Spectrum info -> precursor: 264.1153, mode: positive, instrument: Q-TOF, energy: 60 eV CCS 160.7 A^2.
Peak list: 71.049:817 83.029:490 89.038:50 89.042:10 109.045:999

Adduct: [M+H]+
Formula: C13H14FN3O2
Smiles: Fc1cccc(CNc2nnc(C3CCCO3)o2)c1
